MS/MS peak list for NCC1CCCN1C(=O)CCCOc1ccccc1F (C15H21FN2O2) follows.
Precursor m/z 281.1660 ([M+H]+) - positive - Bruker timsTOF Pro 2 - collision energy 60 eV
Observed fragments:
75.023 : 6.5 "C6H3+"
77.039 : 10.7 "C6H5+"
82.066 : 12.7 "C5H8N+"
83.030 : 12.6 "C5H4F+"
84.081 : 100.0 "C5H10N+"
91.055 : 4.5
95.030 : 30.7 "C6H4F+"
97.046 : 18.6 "C6H6F+"
109.046 : 8.2 "C7H6F+"
115.055 : 5.4
125.040 : 22.1 "C7H6FO+"
125.085 : 5.0 "C7H11NO+"
CCS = 160.9
